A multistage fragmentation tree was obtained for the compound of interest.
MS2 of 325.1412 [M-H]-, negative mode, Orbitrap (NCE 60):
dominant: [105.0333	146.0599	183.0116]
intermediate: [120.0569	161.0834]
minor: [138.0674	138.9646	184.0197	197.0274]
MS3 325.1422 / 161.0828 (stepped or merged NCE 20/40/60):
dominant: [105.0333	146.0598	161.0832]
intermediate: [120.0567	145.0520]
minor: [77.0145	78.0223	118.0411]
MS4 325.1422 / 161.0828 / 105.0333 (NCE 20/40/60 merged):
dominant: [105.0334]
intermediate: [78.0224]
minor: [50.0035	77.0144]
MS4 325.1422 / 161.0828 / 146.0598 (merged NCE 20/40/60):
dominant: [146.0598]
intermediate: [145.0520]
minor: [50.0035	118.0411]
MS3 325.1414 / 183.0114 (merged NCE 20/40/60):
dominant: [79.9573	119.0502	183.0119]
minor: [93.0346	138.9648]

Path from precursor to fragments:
C16H17N6O2-, minus C8H8N2O2 gives C8H9N4-, minus CH3 gives C7H6N4-
FORMULA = C16H18N6O2
SMILES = COc1ncccc1CNC(=O)Nc1cnc2c(c1)c(C)nn2C
